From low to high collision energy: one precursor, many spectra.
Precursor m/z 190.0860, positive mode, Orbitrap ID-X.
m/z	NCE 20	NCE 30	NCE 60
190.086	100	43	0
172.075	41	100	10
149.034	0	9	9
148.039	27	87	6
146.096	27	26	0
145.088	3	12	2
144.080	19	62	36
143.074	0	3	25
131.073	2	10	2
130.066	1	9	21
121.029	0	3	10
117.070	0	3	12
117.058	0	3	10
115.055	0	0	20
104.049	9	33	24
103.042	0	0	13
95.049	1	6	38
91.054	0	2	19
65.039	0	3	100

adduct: [M+H]+
formula: C11H11NO2
smiles: O=C(O)c1ccc(N2CC=CC2)cc1
